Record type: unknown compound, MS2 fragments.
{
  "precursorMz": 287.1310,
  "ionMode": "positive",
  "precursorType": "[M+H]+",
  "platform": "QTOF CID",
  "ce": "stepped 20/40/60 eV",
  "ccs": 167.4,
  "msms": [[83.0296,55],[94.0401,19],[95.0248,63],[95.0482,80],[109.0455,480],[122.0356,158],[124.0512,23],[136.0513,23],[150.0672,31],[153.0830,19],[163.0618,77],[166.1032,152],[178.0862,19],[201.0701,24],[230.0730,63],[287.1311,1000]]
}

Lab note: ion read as [M+H]+, so M = 287.1310 - 1.0073 = 286.1237 Da.
A 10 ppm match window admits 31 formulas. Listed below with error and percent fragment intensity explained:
C12H16F2N4O2 -1.4 ppm, 93%
C15H15FN4O +2.6 ppm, 95%
C13H20FN2O2P -3.2 ppm, 60%
C8H12F2N10 +8.0 ppm, 69%
C12H19FN4OS -9.2 ppm, 93%
Most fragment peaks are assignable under C15H15FN4O, so it is kept (+2.6 ppm, RDBE 10).
So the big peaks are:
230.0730 C12H9FN3O+, loss of C3H7N
166.1032 C10H13FN+, loss of C5H3N3O
163.0618 C7H7N4O+, loss of C8H9F
122.0356 C5H4N3O+, loss of C10H12FN
109.0455 C7H6F+, loss of C8H10N4O; fluorobenzyl
Observed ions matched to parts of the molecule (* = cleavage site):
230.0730 *c1ncncc1C(=O)N(*)Cc1cccc(F)c1
166.1032 *N(Cc1cccc(F)c1)C1CC1
122.0356 *C(=O)c1cncnc1N
109.0455 *Cc1cccc(F)c1
Result: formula C15H15FN4O, SMILES Nc1ncncc1C(=O)N(Cc1cccc(F)c1)C1CC1
